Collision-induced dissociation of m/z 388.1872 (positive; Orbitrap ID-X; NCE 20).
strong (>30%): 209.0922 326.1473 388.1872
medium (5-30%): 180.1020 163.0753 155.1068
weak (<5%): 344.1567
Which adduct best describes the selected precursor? [M+H]+
neutral_monoisotopic_mass: 387.1794
Possible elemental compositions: C20H25N3O5 (+1.3 ppm), C23H24F3NO (-2.8 ppm), C17H29ClF3NO3 (+2.9 ppm), C13H28ClF2N7S (+4.1 ppm); 39 CHNOPSFCl formulas within 5 ppm
What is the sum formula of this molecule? C20H25N3O5
What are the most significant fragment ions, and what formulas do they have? 209.0922 C10H13N2O3+, 180.1020 C10H14NO2+, 163.0753 C10H11O2+
Enter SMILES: O=C(CCN1C(=O)NC2(CCCC2)C1=O)NCCc1ccc2c(c1)OCCO2
